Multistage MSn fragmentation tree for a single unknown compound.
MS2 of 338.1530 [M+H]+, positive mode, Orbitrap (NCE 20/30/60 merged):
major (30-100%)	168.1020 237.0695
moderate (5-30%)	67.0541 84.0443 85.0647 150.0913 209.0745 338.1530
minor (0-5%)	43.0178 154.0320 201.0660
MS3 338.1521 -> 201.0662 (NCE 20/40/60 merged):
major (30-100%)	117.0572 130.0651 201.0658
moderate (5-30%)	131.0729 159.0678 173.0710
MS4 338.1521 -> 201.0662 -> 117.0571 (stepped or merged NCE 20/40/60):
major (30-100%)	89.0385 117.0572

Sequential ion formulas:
C16H24N3O3S+ -(C5H15NOS)-> C11H9N2O2+ -(C3H2NO2)-> C8H7N+
Elemental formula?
C16H23N3O3S
Give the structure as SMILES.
CC(C)c1cc(=O)n2c(n1)SCC2CC(=O)NCC1CCCO1
